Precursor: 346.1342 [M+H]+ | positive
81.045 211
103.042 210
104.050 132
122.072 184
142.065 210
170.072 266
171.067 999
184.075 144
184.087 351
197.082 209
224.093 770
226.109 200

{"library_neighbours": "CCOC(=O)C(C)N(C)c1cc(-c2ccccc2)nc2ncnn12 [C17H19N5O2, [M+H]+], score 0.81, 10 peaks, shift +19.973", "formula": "C16H19N5O2S", "rdbe": "10", "smiles": "C(C)(CS(C)(=O)=O)N(C)c1cc(-c2ccccc2)nc2ncnn12", "instrument": "Bruker timsTOF Pro 2", "collision_energy": "60 eV", "ccs": "178.0"}
